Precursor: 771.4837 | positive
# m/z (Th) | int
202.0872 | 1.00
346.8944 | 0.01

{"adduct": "[2M+H]+", "neutral_mass": "385.2365", "formula": "C22H31N3O3", "smiles": "COCCn1cc(C(=O)N2CCC(CN3CCOCC3)CC2)c2ccccc21", "instrument": "Bruker timsTOF Pro 2", "collision_energy": "60 eV", "ccs": "280.1"}
